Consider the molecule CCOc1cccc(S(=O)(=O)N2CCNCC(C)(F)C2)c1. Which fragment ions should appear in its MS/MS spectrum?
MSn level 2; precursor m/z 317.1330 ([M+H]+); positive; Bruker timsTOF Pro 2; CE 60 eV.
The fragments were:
Peak m/z	Intensity	Annotation
65.039	14
68.051	14	C4H6N+
70.066	37	C4H8N+
77.039	100
80.050	13
82.066	28	C5H8N+
84.082	37	C5H10N+
91.055	63	C7H7+
92.026	16
94.066	15	C6H8N+
96.069	14	C5H8N2+
97.076	66	C5H9N2+
103.055	10	C8H7+
111.092	32	C6H11N2+
121.065	53	C8H9O+
131.099	11	C6H12FN2+
